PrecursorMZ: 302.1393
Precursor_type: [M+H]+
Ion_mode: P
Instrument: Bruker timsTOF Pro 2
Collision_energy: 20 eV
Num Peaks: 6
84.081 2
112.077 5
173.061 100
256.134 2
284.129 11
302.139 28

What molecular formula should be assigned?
C17H19NO4
Identify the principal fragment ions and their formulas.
284.129 C17H18NO3+, 173.061 C11H9O2+, 112.077 C6H10NO+
Structure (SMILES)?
CCc1ccc2occ(C(=O)N3CCCC(C(=O)O)C3)c2c1
